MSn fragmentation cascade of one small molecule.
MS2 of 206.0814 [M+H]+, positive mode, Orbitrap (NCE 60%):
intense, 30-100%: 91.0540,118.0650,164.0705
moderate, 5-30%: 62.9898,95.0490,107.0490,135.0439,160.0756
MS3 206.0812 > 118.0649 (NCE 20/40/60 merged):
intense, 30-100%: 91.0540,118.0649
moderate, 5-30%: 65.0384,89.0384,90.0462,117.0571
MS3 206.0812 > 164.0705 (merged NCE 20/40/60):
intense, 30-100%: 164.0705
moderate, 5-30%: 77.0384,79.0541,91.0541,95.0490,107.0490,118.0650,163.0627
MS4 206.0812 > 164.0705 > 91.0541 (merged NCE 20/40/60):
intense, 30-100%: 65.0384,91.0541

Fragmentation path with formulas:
C11H12NO3+ -(C3H4O3)-> C8H8N+
C11H12NO3+ -(C2H2O)-> C9H10NO2+ -(C2H3NO2)-> C7H7+
{"formula": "C11H11NO3", "smiles": "CN1C(=O)CCc2cc(C(=O)O)ccc21"}
